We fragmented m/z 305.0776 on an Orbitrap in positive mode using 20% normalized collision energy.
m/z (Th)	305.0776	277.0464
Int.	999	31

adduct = [M+H]+
formula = C15H16N2OS2
precursor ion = C15H17N2OS2+
fragments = 277.0464 C13H13N2OS2+
smiles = CCSc1nc(=S)n(-c2ccccc2)c(C)c1C(C)=O
